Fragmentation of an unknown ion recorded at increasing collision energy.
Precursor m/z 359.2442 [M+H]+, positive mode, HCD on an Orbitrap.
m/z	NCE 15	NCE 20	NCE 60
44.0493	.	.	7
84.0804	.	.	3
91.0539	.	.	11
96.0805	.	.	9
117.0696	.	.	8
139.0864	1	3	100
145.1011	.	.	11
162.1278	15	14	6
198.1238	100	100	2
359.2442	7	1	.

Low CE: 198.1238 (C9H16N3O2+) most intense. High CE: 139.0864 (C7H11N2O+) most intense.
formula: C20H30N4O2
smiles: CNC(=O)CN1CCC(NC(=O)N2CCC(c3ccccc3)CC2)CC1
